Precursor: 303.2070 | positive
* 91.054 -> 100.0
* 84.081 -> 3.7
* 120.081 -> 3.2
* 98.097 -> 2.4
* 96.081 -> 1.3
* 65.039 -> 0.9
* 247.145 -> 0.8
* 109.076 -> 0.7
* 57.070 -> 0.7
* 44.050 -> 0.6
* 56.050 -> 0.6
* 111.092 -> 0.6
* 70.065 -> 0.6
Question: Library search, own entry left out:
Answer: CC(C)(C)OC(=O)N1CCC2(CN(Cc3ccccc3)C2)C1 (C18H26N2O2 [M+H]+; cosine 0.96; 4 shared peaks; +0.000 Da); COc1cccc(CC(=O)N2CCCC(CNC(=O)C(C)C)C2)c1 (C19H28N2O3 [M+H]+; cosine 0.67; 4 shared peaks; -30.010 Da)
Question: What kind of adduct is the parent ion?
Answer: [M+H]+
Question: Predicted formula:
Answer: C18H26N2O2
Question: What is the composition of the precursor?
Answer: C18H27N2O2+
Question: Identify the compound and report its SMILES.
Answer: C1CN(C(=O)OC(C)(C)C)C2(C1)CN(Cc1ccccc1)C2
Question: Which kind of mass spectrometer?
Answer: Orbitrap ID-X
Question: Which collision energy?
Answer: NCE 60%
